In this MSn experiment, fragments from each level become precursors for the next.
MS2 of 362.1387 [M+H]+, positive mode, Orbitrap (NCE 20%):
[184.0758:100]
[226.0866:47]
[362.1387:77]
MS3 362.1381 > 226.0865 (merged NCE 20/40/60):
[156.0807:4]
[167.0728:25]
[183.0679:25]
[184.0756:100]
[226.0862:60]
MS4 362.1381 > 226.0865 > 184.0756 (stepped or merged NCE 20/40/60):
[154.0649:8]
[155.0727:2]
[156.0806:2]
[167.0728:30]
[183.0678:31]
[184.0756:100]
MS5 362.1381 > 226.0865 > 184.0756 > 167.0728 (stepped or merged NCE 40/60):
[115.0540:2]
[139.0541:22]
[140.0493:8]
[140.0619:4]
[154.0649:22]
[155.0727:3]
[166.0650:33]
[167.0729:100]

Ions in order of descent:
C22H20NO4+ -(C8H8O2)-> C14H12NO2+ -(C2H2O)-> C12H10NO+ -(HO)-> C12H9N+
{"formula": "C22H19NO4", "smiles": "CC(=O)Oc1ccc(C(c2ccc(OC(C)=O)cc2)c2ccccn2)cc1", "name": "bisacodyl"}
